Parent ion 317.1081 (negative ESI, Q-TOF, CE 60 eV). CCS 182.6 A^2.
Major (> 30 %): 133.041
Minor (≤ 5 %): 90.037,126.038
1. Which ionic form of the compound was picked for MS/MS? [M-H]-
2. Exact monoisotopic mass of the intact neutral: 318.1150
3. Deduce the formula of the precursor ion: C15H17N4O2S-
4. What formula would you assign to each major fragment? 133.041 C7H5N2O-; 126.038 C6H8NS-
5. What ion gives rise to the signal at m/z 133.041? C7H5N2O-
6. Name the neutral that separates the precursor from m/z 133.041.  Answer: C8H12N2OS
7. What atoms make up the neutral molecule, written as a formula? C15H18N4O2S
8. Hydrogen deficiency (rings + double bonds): 9
9. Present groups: amide; urea; benzene ring; thiazole
10. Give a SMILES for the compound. c1nc(CCC)sc1C(=O)Nc1cccc(NC(=O)NC)c1
